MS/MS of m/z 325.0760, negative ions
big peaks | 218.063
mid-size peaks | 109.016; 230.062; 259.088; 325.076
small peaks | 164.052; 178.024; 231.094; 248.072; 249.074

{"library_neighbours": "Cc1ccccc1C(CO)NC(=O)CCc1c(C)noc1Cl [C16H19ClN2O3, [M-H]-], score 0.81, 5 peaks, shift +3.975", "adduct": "[M-H]-", "candidate_formulas": "C15H16ClFN2O3 (-0.2 ppm), C16H11F5N2 (-3.0 ppm), C9H16F5N2O3P (+4.3 ppm), C12H22O6S2 (-7.7 ppm); 77 CHNOPSFCl formulas within 10 ppm", "formula": "C15H16ClFN2O3", "smiles": "Cc1noc(Cl)c1CCC(=O)NC(CO)c1cccc(F)c1", "instrument": "Bruker timsTOF Pro 2", "collision_energy": "20 eV", "ccs": "173.1"}
